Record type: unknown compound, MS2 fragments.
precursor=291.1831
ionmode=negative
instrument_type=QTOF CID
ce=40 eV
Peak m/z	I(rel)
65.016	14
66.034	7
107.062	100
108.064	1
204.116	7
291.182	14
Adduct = [M-H]-
Precursor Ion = C15H23N4O2-
Fragments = 204.116 C11H14N3O-; 107.062 C6H7N2-; 66.034 C4H4N-; 65.016 C3HN2-
Formula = C15H24N4O2
Groups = amide, tertiary amine, morpholine, pyrazole
Smiles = CC(C)(CNC(=O)c1cc(C2CC2)[nH]n1)N1CCOCC1
